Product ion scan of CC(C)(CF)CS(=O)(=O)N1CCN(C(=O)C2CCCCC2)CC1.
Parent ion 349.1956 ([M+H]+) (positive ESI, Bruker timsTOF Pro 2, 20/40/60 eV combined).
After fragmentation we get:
dominant, 30-100%:
83.0859 239.1228 349.1961
intermediate, 5-30%:
111.0812 87.0919 85.0763 241.1196
minor, 0-5%:
86.0841 237.1073
CCS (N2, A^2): 182.4
